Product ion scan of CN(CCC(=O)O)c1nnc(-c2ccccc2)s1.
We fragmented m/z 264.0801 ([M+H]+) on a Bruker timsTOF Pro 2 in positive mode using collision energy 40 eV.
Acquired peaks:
77.039|6;89.017|9;103.042|88;131.061|13;134.007|5;161.017|100;192.060|30;204.059|19
